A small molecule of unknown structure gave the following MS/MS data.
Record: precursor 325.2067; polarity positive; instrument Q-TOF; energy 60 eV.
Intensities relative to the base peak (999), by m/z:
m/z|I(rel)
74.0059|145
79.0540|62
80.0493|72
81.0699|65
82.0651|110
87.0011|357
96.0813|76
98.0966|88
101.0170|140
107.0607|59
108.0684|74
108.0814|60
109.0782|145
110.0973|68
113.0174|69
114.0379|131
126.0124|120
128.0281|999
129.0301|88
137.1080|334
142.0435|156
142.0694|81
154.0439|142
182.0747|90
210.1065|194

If [M+H]+ is correct, the neutral compound is 325.2067 - 1.0073 = 324.1994 Da.
Candidate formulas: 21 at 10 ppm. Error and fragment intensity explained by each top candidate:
C16H28N4OS +3.2 ppm, 94%
C15H30ClFN2O2 +4.4 ppm, 51%
C14H30FN2O3P +5.0 ppm, 72%
C13H26F2N4O3 +6.6 ppm, 61%
C9H25FN10S +8.0 ppm, 84%
Preferred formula C16H28N4OS -- +3.2 ppm, RDBE 5, strongest fragment support.
Main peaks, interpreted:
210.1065 C10H16N3S+, loss of C6H13NO
142.0435 C5H8N3S+, loss of C11H21NO
137.1080 C8H13N2+, loss of C8H16N2OS
128.0281 C4H6N3S+, loss of C12H23NO
87.0011 C2H3N2S+, loss of C14H26N2O
Give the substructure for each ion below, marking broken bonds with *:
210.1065 *CCC1CCN(c2nc(C)ns2)CC1
87.0011 *c1nsc(*)n1
Structure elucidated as Cc1nsc(N2CCC(CCN3CC(C)OC(C)C3)CC2)n1; its formula is C16H28N4OS.
